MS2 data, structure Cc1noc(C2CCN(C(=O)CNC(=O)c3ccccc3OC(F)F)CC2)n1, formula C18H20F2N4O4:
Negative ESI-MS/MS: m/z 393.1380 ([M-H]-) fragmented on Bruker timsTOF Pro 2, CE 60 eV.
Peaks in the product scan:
77.040: 8% [C6H5-] / 93.035: 99% [C6H5O-] / 102.035: 100% [C7H4N-] / 105.035: 14% [C7H5O-] / 118.029: 45% [C7H4NO-] / 132.045: 21% [C8H6NO-] / 136.040: 20% [C7H6NO2-] / 150.067: 30% [C7H8N3O-] / 152.083: 19% [C7H10N3O-] / 166.098: 57% [C8H12N3O-] / 175.052: 21% [C9H7N2O2-] / 193.061: 21% [C9H9N2O3-]
Collision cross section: 191.7
